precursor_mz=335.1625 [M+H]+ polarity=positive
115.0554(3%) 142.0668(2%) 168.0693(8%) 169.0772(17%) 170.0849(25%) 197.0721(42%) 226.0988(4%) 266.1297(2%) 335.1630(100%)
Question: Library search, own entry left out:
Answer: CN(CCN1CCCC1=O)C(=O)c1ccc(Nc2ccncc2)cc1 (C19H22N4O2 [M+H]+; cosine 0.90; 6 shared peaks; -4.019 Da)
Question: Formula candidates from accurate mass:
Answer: C12H23ClF4N4 (+1.5 ppm), C18H18N6O (+3.0 ppm), C17H28ClFOS (+5.6 ppm), C16H28Cl2N2O (-7.9 ppm); 47 CHNOPSFCl formulas within 10 ppm
Question: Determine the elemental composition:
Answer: C18H18N6O
Question: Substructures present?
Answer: amide; aniline nitrogen; benzene ring; pyridine
Question: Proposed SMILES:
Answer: Cc1nc2n(n1)CCN(C(=O)c1ccc(Nc3ccncc3)cc1)C2
Question: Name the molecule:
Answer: N-(4-{2-methyl-5H,6H,7H,8H-[1,2,4]triazolo[1,5-a]pyrazine-7-carbonyl}phenyl)pyridin-4-amine
Question: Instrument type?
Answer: Bruker timsTOF Pro 2
Question: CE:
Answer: stepped 20/40/60 eV
Question: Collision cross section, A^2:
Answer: 194.6
